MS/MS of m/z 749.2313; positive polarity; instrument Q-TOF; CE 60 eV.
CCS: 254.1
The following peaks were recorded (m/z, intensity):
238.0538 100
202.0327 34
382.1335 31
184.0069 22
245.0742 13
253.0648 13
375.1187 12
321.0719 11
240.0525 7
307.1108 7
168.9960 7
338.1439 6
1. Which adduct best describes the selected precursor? [2M+H]+
2. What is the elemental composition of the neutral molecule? C16H20F2N2O4S
3. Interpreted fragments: 245.0742 C13H13N2OS+
4. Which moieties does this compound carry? amide, sulfonamide, benzene ring, pyrrolidine
5. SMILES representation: O=C(c1cccc(S(=O)(=O)NCC2CC2)c1)N1CCC(OC(F)F)C1
